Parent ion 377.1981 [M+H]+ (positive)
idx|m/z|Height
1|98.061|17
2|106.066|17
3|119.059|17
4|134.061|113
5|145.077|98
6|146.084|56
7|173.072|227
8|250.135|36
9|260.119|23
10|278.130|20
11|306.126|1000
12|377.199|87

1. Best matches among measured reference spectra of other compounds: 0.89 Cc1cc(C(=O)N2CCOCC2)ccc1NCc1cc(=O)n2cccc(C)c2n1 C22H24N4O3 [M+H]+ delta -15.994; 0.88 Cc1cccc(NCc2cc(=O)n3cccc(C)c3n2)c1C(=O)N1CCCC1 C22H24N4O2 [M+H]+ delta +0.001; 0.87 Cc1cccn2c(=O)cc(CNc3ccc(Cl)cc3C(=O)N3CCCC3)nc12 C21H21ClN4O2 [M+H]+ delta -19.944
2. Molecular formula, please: C22H24N4O2
3. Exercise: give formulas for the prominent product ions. 306.126 C18H16N3O2+, 173.072 C10H9N2O+, 146.084 C9H10N2+, 145.077 C9H9N2+, 134.061 C8H8NO+
4. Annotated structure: Cc1cc(C(=O)N2CCCC2)ccc1NCc1cc(=O)n2cccc(C)c2n1
5. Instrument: Bruker timsTOF Pro 2
6. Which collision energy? stepped 20/40/60 eV
7. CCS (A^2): 197.6
